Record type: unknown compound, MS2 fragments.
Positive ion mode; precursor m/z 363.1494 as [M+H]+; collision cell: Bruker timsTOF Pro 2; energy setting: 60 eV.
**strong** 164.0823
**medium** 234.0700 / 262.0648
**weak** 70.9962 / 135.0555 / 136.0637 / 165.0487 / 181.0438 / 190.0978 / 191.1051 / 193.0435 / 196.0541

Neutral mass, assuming [M+H]+: 363.1494 - 1.0073 = 362.1421 Da.
Mass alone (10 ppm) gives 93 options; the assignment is C17H22N4O3S, error +2.4 ppm, RDBE 9.
Major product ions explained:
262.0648 C12H12N3O2S+, loss of C5H11NO
234.0700 C11H12N3OS+, loss of C6H11NO2
Conclusion: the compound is COC1(C)CN(C(=O)c2sc(-c3c(C)c(C)nn(C)c3=O)nc2C)C1, formula C17H22N4O3S.
